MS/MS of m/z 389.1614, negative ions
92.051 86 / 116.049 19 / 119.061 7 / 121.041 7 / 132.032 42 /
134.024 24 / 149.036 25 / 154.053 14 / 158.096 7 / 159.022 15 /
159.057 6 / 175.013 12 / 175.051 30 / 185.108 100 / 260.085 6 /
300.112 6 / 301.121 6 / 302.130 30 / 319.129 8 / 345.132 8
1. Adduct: [M-H]-
2. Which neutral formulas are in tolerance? C22H22N4O3 (-1.3 ppm), C22H25ClF2N2 (+3.2 ppm), C13H29F2N4O3PS (+5.3 ppm), C10H28ClN8O4P (+6.9 ppm); 108 CHNOPSFCl formulas within 10 ppm
3. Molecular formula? C22H22N4O3
4. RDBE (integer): 14
5. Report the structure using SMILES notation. CC1Oc2ccc(NC(=O)c3cc(C(C)C)n(-c4ccccc4)n3)cc2NC1=O
6. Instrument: Bruker timsTOF Pro 2
7. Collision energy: 60 eV
8. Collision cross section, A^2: 199.4
